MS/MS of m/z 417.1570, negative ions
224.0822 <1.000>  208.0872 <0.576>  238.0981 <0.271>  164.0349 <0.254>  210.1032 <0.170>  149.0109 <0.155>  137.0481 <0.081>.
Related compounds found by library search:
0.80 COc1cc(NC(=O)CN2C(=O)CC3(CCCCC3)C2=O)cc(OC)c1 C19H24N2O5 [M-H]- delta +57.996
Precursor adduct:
[M-H]-
What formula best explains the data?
C23H22N4O4
Write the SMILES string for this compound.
COc1ccc(OC)c(NC(=O)Cn2c(=O)n(-c3ccc(C)cc3)c3ncccc32)c1
Which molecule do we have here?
N-(2,5-DIMETHOXYPHENYL)-2-[3-(4-METHYLPHENYL)-2-OXO-1H,2H,3H-IMIDAZO[4,5-B]PYRIDIN-1-YL]ACETAMIDE
MS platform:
Orbitrap ID-X
Energy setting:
NCE 45
